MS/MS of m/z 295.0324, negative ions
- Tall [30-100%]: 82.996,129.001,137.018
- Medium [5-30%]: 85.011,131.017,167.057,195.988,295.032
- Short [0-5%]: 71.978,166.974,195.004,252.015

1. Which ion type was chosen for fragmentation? [M-H]-
2. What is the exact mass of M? 296.0402
3. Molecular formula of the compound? C11H12N4O2S2
4. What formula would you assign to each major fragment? 131.017 C5H7O2S-, 129.001 C5H5O2S-, 82.996 C4H3S-
5. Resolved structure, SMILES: CC1CC(Sc2nnnn2Cc2cccs2)C(=O)O1
6. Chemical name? 5-methyl-3-({1-[(thiophen-2-yl)methyl]-1H-1,2,3,4-tetrazol-5-yl}sulfanyl)oxolan-2-one
7. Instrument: Bruker timsTOF Pro 2
8. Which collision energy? stepped 20/40/60 eV
9. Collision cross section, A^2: 160.0
